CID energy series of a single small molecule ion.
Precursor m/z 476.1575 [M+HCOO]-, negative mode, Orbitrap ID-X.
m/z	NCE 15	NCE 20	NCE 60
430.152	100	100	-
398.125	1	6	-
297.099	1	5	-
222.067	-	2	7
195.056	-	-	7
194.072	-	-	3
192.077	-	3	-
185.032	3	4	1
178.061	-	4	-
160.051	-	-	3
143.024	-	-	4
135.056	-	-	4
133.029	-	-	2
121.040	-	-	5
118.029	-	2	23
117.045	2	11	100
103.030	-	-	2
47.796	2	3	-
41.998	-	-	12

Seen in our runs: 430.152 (C23H20N5O4-) tops the low-energy scan, 117.045 (C7H5N2-) tops the high-energy scan.
What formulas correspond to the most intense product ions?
430.152 C23H20N5O4-, 118.029 C7H4NO-, 117.045 C7H5N2-, 41.998 CNO-
Which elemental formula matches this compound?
C23H21N5O4
2D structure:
COc1ccccc1C=NNC(=O)c1cccc(C(=O)NN=Cc2ccccc2OC)n1
